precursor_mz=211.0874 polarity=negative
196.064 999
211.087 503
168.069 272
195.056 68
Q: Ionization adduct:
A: [M-H]-
Q: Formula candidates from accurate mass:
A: C13H12N2O (-1.4 ppm), C5H14ClFN6 (-2.7 ppm), C8H12F4N2 (+4.8 ppm); 4 CHNOPSFCl formulas within 5 ppm
Q: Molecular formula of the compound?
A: C13H12N2O
Q: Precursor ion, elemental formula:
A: C13H11N2O-
Q: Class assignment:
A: Harmala alkaloids
Q: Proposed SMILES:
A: COc1ccc2c(c1)[nH]c1c(C)nccc12
Q: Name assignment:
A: Harmine
Q: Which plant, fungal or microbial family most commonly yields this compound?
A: Nitrariaceae
Q: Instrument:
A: Orbitrap ID-X
Q: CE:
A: NCE 20/30/60 merged
